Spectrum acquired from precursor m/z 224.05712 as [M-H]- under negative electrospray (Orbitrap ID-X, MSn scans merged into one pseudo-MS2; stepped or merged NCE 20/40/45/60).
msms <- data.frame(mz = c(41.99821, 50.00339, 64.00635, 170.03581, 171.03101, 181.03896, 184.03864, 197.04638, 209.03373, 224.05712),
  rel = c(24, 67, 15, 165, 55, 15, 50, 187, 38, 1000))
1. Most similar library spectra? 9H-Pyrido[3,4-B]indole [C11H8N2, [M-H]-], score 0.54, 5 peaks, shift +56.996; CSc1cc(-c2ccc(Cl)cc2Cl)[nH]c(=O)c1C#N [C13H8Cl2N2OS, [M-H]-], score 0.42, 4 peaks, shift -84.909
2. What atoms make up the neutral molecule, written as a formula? C11H7N5O
3. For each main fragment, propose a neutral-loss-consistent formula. 197.04638 C10H5N4O-; 184.03864 C9H4N4O-; 170.03581 C9H4N3O-
4. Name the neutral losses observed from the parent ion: CHN (hydrogen cyanide) to 197.04638
5. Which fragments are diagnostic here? 41.99821 = cyanate
6. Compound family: Pyrazolylpyridines
7. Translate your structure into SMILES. Cc1nn2c([nH]c(=O)c3cccnc32)c1C#N
8. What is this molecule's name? KDM4D-IN-1
